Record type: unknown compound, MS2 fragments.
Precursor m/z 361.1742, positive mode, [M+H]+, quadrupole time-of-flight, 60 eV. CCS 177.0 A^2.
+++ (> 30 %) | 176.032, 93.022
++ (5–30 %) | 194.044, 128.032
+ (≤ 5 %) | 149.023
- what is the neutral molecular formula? C17H23F3N2O3
- Give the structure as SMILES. FC(F)(F)COc1cccc(C(=O)N2CCCC(OCCC)CC2)n1
- Assigned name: 4-propoxy-1-[6-(2,2,2-trifluoroethoxy)pyridine-2-carbonyl]azepane
